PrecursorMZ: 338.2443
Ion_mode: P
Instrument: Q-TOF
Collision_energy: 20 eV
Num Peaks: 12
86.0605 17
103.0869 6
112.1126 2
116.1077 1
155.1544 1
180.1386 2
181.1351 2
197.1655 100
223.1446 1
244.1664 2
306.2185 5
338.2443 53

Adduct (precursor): [M+H]+. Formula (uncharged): C18H31N3O3. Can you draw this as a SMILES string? COC1CCCC1NC(=O)N1CCN(C(C)=O)C2(CCCCC2)C1.
